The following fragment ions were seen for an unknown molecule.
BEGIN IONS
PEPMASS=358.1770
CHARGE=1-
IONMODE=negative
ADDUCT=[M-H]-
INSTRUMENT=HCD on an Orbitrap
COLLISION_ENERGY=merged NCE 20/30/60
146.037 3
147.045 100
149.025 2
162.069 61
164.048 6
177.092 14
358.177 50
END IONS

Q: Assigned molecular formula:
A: C19H25N3O4
Q: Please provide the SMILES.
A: COc1cc2c(cc1OC)C(CC(=O)O)N(Cc1cn(C)nc1C)CC2
